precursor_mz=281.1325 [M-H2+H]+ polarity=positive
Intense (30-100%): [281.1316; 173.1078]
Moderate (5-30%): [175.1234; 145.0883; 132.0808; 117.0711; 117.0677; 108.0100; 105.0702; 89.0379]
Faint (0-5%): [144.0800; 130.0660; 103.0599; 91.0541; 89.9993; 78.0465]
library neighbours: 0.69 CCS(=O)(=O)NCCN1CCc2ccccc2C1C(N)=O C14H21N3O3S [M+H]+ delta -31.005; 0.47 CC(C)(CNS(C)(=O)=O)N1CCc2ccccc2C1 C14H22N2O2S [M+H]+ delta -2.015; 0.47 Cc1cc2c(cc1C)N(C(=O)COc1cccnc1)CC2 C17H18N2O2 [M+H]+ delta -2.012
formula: C14H22N2O2S
fragments: 173.1078 C11H13N2+, 132.0808 C9H10N+, 117.0711 C9H9+
diagnostic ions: 91.0541 = benzyl/tropylium
smiles: CCCS(=O)(=O)NCCN1CCc2ccccc2C1
name: N-[2-(1,2,3,4-tetrahydroisoquinolin-2-yl)ethyl]propane-1-sulfonamide
instrument: Bruker timsTOF Pro 2
collision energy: 20/40/60 eV combined
ccs: 158.7
